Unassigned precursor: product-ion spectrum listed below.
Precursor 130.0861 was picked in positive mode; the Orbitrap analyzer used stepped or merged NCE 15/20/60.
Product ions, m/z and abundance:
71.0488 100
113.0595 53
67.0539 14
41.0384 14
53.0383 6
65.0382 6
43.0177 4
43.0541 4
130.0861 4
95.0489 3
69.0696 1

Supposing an [M+H]+ ion, M works out to 130.0861 - 1.0073 = 129.0788 Da.
Only C6H11NO2 fits within 5 ppm (-1.2 ppm, RDBE 2).
Subformula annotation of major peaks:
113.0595 C6H9O2+, loss of ammonia (H3N)
71.0488 C4H7O+, loss of C2H5NO
67.0539 C5H7+, loss of CH5NO2
65.0382 C5H5+, loss of CH7NO2
53.0383 C4H5+, loss of C2H7NO2
43.0177 C2H3O+, loss of C4H9NO
41.0384 C3H5+, loss of C3H7NO2
Annotated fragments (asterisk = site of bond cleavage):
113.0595 *C(C=C)CCC(=O)O
67.0539 *CCC(*)C=C
65.0382 *CCC(*)C=C
53.0383 *CC(*)C=C
What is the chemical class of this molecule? Carboxylic acids and derivatives / Amino acids, peptides, and analogues
The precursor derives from vigabatrin (C6H11NO2), SMILES C=CC(N)CCC(=O)O.
Stereoisomers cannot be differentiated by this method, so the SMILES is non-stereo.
